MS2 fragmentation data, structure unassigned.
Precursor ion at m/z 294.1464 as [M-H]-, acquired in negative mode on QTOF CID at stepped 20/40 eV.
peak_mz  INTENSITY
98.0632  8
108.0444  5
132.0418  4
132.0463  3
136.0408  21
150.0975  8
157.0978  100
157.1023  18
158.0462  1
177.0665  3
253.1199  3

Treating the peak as [M-H]- leaves a neutral of 294.1464 + 1.0073 = 295.1537 Da.
Against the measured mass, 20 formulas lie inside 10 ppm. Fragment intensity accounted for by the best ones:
C14H21N3O4 +1.6 ppm, 90%
C8H22N7O3P +5.1 ppm, 77%
C12H18FN7O -6.8 ppm, 88%
C14H21N3O4 was retained as the molecular formula: +1.6 ppm, RDBE 6, best fragment agreement.
Can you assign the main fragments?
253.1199 C12H17N2O4-, loss of acetonitrile (C2H3N)
157.0978 C7H13N2O2-, loss of C7H7NO2
136.0408 C7H6NO2-, loss of C7H14N2O2
108.0444 C6H6NO-, loss of C8H14N2O3
98.0632 C5H8NO-, loss of C9H12N2O3
The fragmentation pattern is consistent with COCC1(C(N)=O)CCCN1C(=O)Cc1c(C)noc1C, formula C14H21N3O4.
